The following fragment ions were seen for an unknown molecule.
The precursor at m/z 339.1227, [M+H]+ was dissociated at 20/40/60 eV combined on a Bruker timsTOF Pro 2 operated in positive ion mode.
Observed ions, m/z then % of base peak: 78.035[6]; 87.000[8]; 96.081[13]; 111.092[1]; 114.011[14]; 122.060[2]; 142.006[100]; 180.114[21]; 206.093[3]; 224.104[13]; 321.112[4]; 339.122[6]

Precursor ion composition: C15H20ClN4O3+. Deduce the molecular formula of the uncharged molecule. C15H19ClN4O3. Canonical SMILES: Cc1noc(CC2(O)CCCN(C(=O)c3cc(Cl)cn3C)C2)n1. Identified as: 1-(4-chloro-1-methyl-1H-pyrrole-2-carbonyl)-3-[(3-methyl-1,2,4-oxadiazol-5-yl)methyl]piperidin-3-ol.
